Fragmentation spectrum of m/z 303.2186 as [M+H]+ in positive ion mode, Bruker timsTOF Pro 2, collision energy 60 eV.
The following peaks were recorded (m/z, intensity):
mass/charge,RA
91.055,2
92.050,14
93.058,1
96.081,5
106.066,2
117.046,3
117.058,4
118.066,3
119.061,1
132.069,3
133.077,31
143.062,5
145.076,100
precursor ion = C17H27N4O+
formula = C17H26N4O
rdbe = 7
groups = alcohol; secondary amine; tertiary amine; pyridine; piperidine; imidazole
smiles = Cc1cccn2c(CNC3(CCO)CCN(C)CC3)cnc12
name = 2-{1-methyl-4-[({8-methylimidazo[1,2-a]pyridin-3-yl}methyl)amino]piperidin-4-yl}ethan-1-ol
